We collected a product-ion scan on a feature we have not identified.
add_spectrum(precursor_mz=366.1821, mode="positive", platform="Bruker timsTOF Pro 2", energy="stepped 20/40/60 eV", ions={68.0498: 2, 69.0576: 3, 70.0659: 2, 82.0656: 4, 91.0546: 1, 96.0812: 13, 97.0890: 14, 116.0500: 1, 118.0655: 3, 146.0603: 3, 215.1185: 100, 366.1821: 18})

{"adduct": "[M+H]+", "formula": "C21H23N3O3", "smiles": "COc1ccc(NC(=O)C2CCCN2CCOc2cccc(C#N)c2)cc1"}
